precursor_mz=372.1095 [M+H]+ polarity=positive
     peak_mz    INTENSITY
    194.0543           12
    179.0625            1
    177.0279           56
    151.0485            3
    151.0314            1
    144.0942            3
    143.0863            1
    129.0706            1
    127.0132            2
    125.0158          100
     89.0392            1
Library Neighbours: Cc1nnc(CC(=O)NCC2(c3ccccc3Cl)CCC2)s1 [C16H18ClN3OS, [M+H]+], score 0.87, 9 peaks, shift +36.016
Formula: C17H17ClF3N3O
Groups: amide; benzene ring; pyrazole; trifluoromethyl; aryl chloride
Name: N-{[1-(4-chlorophenyl)cyclobutyl]methyl}-1-(2,2,2-trifluoroethyl)-1H-pyrazole-4-carboxamide
Smiles: O=C(NCC1(c2ccc(Cl)cc2)CCC1)c1cnn(CC(F)(F)F)c1
Instrument: Bruker timsTOF Pro 2
Collision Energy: 40 eV
Ccs: 181.6
